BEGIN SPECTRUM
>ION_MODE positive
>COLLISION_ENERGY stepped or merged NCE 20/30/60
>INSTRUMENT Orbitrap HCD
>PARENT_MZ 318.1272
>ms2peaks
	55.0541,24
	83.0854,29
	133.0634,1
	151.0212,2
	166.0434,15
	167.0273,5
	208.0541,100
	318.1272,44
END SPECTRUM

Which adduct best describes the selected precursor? [M+H]+
Formula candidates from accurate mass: C16H19N3O2S (+0.4 ppm), C11H14F3N7O (-4.0 ppm), C9H22ClFN5O2P (+4.9 ppm); 24 CHNOPSFCl formulas within 5 ppm
Molecular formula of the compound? C16H19N3O2S
What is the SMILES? CC(=O)Nc1ccc2nc(NC(=O)C3CCCCC3)sc2c1
